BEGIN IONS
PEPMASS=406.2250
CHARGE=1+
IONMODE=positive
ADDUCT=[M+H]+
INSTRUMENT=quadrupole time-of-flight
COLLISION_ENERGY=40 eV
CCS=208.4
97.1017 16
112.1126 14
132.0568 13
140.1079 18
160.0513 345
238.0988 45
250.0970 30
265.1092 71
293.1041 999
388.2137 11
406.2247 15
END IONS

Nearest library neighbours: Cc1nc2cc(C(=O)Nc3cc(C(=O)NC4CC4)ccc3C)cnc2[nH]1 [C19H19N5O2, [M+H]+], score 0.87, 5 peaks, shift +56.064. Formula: C23H27N5O2. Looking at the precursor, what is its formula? C23H28N5O2+. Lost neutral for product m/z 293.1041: C7H15N. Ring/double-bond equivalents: 13. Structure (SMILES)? Cc1ccc(C(=O)N2CC(C)CC(C)C2)cc1NC(=O)c1cnc2c(cnn2C)c1. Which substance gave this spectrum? N-[5-(3,5-dimethylpiperidine-1-carbonyl)-2-methylphenyl]-1-methyl-1H-pyrazolo[3,4-b]pyridine-5-carboxamide.
